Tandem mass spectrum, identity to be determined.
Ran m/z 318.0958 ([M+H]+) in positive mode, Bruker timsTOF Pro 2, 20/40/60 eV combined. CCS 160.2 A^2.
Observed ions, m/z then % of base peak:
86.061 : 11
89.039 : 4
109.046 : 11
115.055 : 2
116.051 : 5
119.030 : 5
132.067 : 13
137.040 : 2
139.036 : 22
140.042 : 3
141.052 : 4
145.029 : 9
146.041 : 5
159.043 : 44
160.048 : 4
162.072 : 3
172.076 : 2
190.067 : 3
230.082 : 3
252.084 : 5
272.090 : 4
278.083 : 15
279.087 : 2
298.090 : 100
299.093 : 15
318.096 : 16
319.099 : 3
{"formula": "C14H14F3NO4", "smiles": "O=C(O)C1CN(C(=O)Cc2ccccc2C(F)(F)F)CCO1"}
